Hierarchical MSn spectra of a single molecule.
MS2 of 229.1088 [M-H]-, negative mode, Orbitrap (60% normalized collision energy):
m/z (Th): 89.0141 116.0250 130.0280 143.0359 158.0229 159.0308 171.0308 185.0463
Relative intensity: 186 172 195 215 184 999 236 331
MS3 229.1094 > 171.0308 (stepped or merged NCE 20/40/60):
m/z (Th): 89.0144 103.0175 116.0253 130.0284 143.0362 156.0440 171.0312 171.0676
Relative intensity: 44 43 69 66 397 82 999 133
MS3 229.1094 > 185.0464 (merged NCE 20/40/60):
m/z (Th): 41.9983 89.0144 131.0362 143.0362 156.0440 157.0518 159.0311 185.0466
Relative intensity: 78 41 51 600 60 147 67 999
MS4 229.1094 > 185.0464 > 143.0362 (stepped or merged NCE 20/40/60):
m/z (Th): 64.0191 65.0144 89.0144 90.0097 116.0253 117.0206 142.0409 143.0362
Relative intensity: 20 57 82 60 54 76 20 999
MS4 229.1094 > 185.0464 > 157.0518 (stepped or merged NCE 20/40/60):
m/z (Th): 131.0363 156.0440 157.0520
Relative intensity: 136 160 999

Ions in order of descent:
C12H13N4O- -(C4H10)-> C8H3N4O-
C12H13N4O- -(C3H8)-> C9H5N4O- -(C2H2O)-> C7H3N4-
C12H13N4O- -(C3H8)-> C9H5N4O- -(CO)-> C8H5N4-
{"formula": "C12H14N4O", "class": "Organoheterocyclic compounds > Imidazopyrazines", "name": "Tirasemtiv", "smiles": "C#Cc1cnc2[nH]c(=O)n(C(CC)CC)c2n1"}
